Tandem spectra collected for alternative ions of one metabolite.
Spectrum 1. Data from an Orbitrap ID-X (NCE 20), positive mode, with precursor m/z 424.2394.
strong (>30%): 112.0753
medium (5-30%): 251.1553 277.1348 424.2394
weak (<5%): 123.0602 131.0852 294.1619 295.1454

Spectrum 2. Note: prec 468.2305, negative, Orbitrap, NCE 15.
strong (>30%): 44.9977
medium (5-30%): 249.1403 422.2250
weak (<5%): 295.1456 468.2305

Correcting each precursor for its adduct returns 423.2321 from 424.2394 as [M+H]+, 423.2323 from 468.2305 as [M+HCOO]-.
1. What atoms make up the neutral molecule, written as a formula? C25H30FN3O2
2. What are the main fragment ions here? from the [M+H]+ precursor, 295.1454 C18H19N2O2+; 277.1348 C15H18FN2O2+; 251.1553 C14H20FN2O+; 112.0753 C6H10NO+
3. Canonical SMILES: Cc1ccc(CNC(=O)C2CCN(C(=O)NC3CC(c4ccccc4)C3)CC2)cc1F
